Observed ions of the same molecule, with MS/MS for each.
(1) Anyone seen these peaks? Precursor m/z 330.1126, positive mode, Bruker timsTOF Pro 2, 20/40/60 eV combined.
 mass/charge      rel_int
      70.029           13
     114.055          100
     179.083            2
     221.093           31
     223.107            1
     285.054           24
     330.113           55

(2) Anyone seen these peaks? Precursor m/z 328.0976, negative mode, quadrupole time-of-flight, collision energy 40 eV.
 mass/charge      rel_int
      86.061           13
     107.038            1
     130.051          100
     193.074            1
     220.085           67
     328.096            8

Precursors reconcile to 329.1053 from 330.1126 as [M+H]+; 329.1049 from 328.0976 as [M-H]-.
FORMULA: C13H19N3O5S
FRAGMENTS: from the [M-H]- precursor, 220.085 C11H12N2O3-, 130.051 C5H8NO3-, 86.061 C4H8NO-
SMILES: C1CN(C(=O)Oc2cccc(NS(=O)(=O)N(C)C)c2)CCO1
